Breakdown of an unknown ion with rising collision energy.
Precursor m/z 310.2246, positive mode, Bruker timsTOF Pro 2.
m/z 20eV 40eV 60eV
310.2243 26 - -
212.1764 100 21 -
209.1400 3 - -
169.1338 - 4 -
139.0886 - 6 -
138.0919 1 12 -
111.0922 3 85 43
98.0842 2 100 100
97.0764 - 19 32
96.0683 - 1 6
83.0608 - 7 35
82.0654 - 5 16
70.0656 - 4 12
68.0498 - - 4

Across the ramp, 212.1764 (C11H22N3O+) is the base peak at the low end and 98.0842 (C5H10N2+) at the high end.
Q: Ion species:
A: [M+H]+
Q: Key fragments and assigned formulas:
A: 212.1764 C11H22N3O+, 138.0919 C8H12NO+, 111.0922 C6H11N2+, 98.0842 C5H10N2+, 97.0764 C5H9N2+, 83.0608 C4H7N2+, 82.0654 C5H8N+, 70.0656 C4H8N+
Q: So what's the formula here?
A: C15H27N5O2
Q: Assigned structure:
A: CCc1nnc(CN2CCN(CC(=O)NCC(C)C)CC2)o1
Q: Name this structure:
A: 2-{4-[(5-ethyl-1,3,4-oxadiazol-2-yl)methyl]piperazin-1-yl}-N-(2-methylpropyl)acetamide
